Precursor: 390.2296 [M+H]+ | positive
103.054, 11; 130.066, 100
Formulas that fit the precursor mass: C23H27N5O (+2.0 ppm), C11H31N7O8 (-2.8 ppm), C15H31N7O3S (+3.6 ppm), C20H31N5OS (-6.7 ppm), C17H31F4NO4 (+8.7 ppm); 46 CHNOPSFCl formulas within 10 ppm. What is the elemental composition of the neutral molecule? C23H27N5O. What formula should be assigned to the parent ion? C23H28N5O+. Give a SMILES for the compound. O=C(c1ccc(NCC2CC2)nc1)N1CCN(Cc2cc3ccccc3[nH]2)CC1. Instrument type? Bruker timsTOF Pro 2. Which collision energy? 60 eV. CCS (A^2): 293.4.
